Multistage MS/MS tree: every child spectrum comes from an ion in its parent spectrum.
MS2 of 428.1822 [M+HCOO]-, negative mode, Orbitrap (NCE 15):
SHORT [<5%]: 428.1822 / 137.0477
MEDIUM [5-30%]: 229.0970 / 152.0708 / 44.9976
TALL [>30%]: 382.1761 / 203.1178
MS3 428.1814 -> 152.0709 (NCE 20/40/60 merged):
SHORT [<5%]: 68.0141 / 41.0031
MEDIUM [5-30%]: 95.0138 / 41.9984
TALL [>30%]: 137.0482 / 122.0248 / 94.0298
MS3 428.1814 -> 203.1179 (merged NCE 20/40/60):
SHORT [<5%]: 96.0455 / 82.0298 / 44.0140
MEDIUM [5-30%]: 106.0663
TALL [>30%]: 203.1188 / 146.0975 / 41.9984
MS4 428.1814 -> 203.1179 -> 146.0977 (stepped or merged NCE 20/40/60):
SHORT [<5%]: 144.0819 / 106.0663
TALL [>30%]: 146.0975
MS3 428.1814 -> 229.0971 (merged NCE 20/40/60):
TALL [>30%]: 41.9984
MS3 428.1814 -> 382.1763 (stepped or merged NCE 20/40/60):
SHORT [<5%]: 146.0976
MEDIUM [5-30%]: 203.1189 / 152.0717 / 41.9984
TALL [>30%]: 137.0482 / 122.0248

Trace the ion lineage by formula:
C22H26N3O6- -(C14H16N2O4)-> C8H10NO2-
C22H26N3O6- -(C10H11NO5)-> C12H15N2O- -(C2H3NO)-> C10H12N-
C22H26N3O6- -(C9H13NO4)-> C13H13N2O2-
C22H26N3O6- -(CH2O2)-> C21H24N3O4-
Which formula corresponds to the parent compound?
C21H25N3O4
Report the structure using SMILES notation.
COc1ccc(NC(=O)NCC2CC(=O)N(c3ccc(C)cc3)C2)cc1OC
